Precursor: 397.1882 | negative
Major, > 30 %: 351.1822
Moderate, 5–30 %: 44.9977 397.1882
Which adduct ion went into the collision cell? [M+HCOO]-
Which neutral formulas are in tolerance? C20H24N4O2 (+0.2 ppm), C10H22F2N10O2 (+1.3 ppm), C15H25ClN8 (+2.6 ppm), C17H25FN4O3 (-3.0 ppm), C13H21FN10O (+4.6 ppm); 22 CHNOPSFCl formulas within 5 ppm
What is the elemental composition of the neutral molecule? C20H24N4O2
Precursor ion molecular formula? C21H25N4O4-
Substructure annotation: amide, benzene ring, pyrazole
Canonical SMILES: Cn1nc2c(c1CNC(=O)c1cccc(C(=O)NC3CC3)c1)CCCC2
MS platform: Orbitrap ID-X
Energy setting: 15% (normalized)
